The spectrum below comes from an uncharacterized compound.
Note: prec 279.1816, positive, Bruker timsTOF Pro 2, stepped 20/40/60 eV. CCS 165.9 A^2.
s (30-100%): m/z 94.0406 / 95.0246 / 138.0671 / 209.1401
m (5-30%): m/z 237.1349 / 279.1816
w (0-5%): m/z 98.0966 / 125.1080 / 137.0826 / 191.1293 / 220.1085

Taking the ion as [M+H]+, the neutral mass is 279.1816 - 1.0073 = 278.1743 Da.
Considering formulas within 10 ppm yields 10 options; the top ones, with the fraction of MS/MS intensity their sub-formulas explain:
C14H22N4O2 +0.2 ppm, 100%
C9H23ClN8 +3.2 ppm, 85%
C12H27N2O3P -5.8 ppm, 81%
C13H27ClN2O2 -6.4 ppm, 81%
C14H22N4O2 explains the most fragment signal, so it is taken as the formula (+0.2 ppm, 6 rings plus double bonds).
Candidate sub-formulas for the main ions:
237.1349 C11H17N4O2+, loss of propene (C3H6)
209.1401 C10H17N4O+, loss of C4H6O
138.0671 C6H8N3O+, loss of C8H15NO
95.0246 C4H3N2O+, loss of C10H20N2O
94.0406 C4H4N3+, loss of C10H19NO2
Here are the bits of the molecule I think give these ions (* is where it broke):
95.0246 *C(=O)c1ccnn1*
Compound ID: 4-[1-(propan-2-yl)-1H-pyrazole-5-carbonyl]-3-propylpiperazin-2-one; molecular formula C14H22N4O2; SMILES C1(CCC)C(=O)NCCN1C(=O)c1ccnn1C(C)C
